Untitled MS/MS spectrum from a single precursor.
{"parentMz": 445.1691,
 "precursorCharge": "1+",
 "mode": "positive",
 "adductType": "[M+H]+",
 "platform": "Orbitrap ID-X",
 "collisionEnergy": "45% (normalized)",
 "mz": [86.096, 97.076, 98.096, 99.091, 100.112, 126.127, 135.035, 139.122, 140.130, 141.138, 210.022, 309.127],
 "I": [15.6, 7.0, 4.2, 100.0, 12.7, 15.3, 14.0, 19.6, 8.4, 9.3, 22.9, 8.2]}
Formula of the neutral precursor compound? C22H25FN4O3S. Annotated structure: CCCCN1CCN(S(=O)(=O)c2ccccc2-c2nc(-c3ccc(F)cc3)no2)CC1. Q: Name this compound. 1-BUTYL-4-{2-[3-(4-FLUOROPHENYL)-1,2,4-OXADIAZOL-5-YL]BENZENESULFONYL}PIPERAZINE.
